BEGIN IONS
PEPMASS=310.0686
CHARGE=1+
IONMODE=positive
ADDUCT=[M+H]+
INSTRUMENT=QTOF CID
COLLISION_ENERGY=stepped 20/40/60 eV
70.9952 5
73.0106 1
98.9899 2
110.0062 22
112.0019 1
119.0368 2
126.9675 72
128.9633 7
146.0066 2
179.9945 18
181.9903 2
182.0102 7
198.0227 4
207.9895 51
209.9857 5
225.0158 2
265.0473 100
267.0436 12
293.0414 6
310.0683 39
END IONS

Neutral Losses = H3N (ammonia) to 293.0414; CH3NO (formamide (or NH3 + CO)) to 265.0473
Formula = C13H15N3O2S2
Smiles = Cc1nc(-c2ccsc2)sc1C(=O)NC(C)(C)C(N)=O
